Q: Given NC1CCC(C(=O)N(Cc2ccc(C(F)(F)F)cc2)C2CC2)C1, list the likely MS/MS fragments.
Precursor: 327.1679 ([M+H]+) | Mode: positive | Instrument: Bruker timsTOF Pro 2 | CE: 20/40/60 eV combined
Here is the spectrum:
#peak_mz, rel_int, annotation
67.054, 13, C5H7+
69.070, 9, C5H9+
84.081, 10, C5H10N+
109.045, 13, C7H6F+
112.076, 57, C6H10NO+
159.042, 100, C8H6F3+
216.100, 89, C11H13F3N+
327.168, 87, C17H22F3N2O+
Ion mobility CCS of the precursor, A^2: 179.0
